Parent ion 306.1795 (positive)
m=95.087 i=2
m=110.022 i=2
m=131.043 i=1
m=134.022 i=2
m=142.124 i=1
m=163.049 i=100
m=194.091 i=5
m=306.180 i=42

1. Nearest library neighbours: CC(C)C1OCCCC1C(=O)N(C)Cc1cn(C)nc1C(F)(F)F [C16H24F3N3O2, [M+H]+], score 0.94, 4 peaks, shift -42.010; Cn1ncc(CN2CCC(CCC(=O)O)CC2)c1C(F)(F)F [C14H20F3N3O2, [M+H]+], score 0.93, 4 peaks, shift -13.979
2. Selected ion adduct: [M+H]+
3. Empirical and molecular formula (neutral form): C14H22F3N3O
4. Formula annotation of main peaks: 194.091 C7H11F3N3+; 163.049 C6H6F3N2+
5. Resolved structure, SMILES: CN(Cc1cnn(C)c1C(F)(F)F)C1CCC(CO)CC1
6. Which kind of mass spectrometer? Bruker timsTOF Pro 2
7. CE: stepped 20/40/60 eV
8. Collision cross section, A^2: 165.8
